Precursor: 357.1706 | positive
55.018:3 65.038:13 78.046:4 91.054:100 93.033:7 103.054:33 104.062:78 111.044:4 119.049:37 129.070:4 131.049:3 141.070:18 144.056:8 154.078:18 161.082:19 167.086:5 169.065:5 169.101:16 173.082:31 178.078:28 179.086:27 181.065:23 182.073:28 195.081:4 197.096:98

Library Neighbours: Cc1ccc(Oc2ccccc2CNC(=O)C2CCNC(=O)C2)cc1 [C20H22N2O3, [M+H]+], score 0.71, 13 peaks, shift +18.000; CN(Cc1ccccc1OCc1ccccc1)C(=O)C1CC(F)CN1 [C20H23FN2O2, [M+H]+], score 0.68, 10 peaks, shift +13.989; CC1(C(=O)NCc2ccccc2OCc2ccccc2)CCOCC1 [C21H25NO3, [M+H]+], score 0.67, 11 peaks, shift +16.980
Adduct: [M+H]+
Candidate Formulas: C15H30Cl2N2O3 (-0.1 ppm), C22H20N4O (-1.1 ppm), C21H24O5 (+2.7 ppm), C9H25ClN10OS (+3.1 ppm), C13H28N2O7S (+4.5 ppm); 30 CHNOPSFCl formulas within 5 ppm
Formula: C22H20N4O
Fragments: 197.096 C14H13O+, 119.049 C8H7O+, 104.062 C8H8+, 103.054 C8H7+, 91.054 C7H7+
Diagnostic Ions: 91.054 = benzyl/tropylium
Smiles: Nc1ccc2ncnc(NCCc3ccc(Oc4ccccc4)cc3)c2c1
Instrument: Orbitrap ID-X
Collision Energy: NCE 60
